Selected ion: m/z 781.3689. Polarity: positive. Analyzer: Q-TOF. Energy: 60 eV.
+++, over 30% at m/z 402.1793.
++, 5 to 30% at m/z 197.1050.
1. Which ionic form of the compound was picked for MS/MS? [2M+Na]+
2. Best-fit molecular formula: C22H25N3O3
3. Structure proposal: c1c(C(C)NC(=O)N(CC)Cc2ccc3[nH]ccc3c2)ccc2c1OCCO2
4. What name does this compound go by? 1-[1-(2,3-dihydro-1,4-benzodioxin-6-yl)ethyl]-3-ethyl-3-[(1H-indol-5-yl)methyl]urea
